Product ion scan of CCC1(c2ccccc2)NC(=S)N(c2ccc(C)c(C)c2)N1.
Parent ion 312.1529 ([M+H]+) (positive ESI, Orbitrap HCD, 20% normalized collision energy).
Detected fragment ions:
(236.1433, 100) [C17H18N+]
(166.0686, 88) [C9H12NS+]
(134.0964, 56) [C9H12N+]
(179.0639, 36) [C9H11N2S+]
(295.1266, 28) [C18H19N2S+]
(149.0420, 26) [C9H9S+]
(209.1108, 23)
(132.0808, 19) [C9H10N+]
(133.0887, 14) [C9H11N+]
(164.0529, 8) [C9H10NS+]
(138.0499, 8)
(180.0717, 6) [C9H12N2S+]
(147.0917, 5) [C9H11N2+]
(312.1523, 5) [C18H22N3S+]
(221.1201, 5) [C16H15N+]
(175.1232, 4) [C11H15N2+]
(192.0842, 3)
(278.1650, 2)
